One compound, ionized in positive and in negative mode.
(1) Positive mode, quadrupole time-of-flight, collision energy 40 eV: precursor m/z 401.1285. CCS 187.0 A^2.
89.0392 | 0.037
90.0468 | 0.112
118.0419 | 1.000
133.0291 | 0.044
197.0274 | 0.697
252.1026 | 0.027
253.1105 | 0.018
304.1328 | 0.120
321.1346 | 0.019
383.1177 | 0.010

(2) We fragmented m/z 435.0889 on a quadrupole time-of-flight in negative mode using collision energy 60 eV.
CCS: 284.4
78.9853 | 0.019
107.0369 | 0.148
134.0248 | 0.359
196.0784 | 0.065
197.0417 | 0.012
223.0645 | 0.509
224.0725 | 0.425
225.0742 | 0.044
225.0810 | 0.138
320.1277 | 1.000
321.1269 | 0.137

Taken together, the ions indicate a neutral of 400.1212 from 401.1285 as [M+H]+, 400.1195 from 435.0889 as [M+Cl]-.
Question: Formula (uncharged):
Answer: C19H20N4O4S
Question: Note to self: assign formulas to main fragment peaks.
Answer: from the [M+Cl]- precursor, 320.1277 C18H16N4O2-; 224.0725 C14H10NO2-; 196.0784 C13H10NO-; 134.0248 C7H4NO2-
Question: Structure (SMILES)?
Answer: CS(=O)(=O)Cc1ccc(C(=O)Nc2cccc(OCCn3cncn3)c2)cc1
